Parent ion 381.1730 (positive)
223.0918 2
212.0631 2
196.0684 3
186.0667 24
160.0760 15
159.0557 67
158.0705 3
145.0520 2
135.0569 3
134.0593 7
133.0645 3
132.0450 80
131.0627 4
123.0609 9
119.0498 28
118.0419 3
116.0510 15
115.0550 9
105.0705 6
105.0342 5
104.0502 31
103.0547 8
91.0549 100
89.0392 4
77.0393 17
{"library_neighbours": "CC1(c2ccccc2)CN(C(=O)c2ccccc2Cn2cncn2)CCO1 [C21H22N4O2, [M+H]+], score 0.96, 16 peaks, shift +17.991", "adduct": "[M+H]+", "candidate_formulas": "C21H21FN4O2 (+2.3 ppm), C10H23F3N6O6 (+6.9 ppm), C13H28F3N2O5P (-8.1 ppm); 94 CHNOPSFCl formulas within 10 ppm", "formula": "C21H21FN4O2", "fragments": "186.0667 C10H8N3O+; 160.0760 C10H10NO+; 123.0609 C8H8F+", "smiles": "Cc1cc(C2CN(C(=O)c3ccccc3Cn3cncn3)CCO2)ccc1F", "instrument": "Bruker timsTOF Pro 2", "collision_energy": "60 eV", "ccs": "193.8"}
